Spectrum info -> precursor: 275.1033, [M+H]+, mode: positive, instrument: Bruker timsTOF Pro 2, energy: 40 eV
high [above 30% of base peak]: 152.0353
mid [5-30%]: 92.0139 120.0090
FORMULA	C14H14N2O4
FRAGMENTS	152.0353 C7H6NO3+; 120.0090 C6H2NO2+
SMILES	CCN(C(=O)c1cc(C(=O)OC)co1)c1ccncc1
